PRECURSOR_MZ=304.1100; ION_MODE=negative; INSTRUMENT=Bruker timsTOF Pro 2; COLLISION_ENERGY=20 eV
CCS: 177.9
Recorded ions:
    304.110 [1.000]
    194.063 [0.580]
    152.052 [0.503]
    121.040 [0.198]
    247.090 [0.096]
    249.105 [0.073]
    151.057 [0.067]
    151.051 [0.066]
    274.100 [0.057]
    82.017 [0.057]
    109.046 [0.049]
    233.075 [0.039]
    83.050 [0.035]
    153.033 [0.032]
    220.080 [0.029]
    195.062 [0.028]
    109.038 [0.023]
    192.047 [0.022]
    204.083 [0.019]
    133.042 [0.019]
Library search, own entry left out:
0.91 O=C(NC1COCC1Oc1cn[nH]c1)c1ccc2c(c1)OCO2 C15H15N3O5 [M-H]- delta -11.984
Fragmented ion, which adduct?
[M-H]-
Candidate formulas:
C15H16FN3O3 (-1.0 ppm), C11H20F4NO2P (+1.6 ppm), C18H15N3O2 (+2.8 ppm), C12H17F2N3O4 (-4.7 ppm), C8H21F2N5OS2 (+5.6 ppm); 38 CHNOPSFCl formulas within 10 ppm
Based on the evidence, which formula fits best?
C15H16FN3O3
Top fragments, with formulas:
247.090 C13H12FN2O2-; 194.063 C10H9FNO2-; 152.052 C8H7FNO-; 151.057 C9H8FO-; 121.040 C6H5N2O-
Which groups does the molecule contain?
amide; benzene ring; pyrazole; aryl fluoride
SMILES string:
Cc1cc(C(=O)NC2COCC2Oc2cn[nH]c2)ccc1F
